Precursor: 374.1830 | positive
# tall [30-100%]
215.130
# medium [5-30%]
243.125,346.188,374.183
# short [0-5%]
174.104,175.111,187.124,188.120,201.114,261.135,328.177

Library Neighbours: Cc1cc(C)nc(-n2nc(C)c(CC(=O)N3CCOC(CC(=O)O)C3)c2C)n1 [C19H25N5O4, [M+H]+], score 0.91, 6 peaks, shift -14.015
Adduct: [M+H]+
Formula: C18H23N5O4
Fragments: 346.188 C17H24N5O3+; 243.125 C13H15N4O+; 215.130 C12H15N4+; 174.104 C10H12N3+
Smiles: Cc1cc(C)nc(-n2nc(C)c(CC(=O)N3CCOC(C(=O)O)C3)c2C)n1
Instrument: Bruker timsTOF Pro 2
Collision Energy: 40 eV
Ccs: 191.9
